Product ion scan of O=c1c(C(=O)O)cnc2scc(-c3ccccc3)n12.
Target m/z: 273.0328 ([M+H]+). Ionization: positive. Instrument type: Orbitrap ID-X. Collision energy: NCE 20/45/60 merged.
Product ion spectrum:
116.0492/17
133.0104/10
151.0210/16
160.0214/100
187.0326/8
205.0431/87
255.0222/33 [C13H7N2O2S+]
273.0329/96 [C13H9N2O3S+]
